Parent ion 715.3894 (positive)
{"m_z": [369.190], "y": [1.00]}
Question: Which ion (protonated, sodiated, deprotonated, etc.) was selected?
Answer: [2M+Na]+
Question: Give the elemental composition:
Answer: C18H26N4O3
Question: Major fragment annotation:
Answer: 369.190 C18H26N4NaO3+
Question: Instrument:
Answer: Bruker timsTOF Pro 2
Question: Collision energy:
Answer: 20 eV
Question: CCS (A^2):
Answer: 263.9
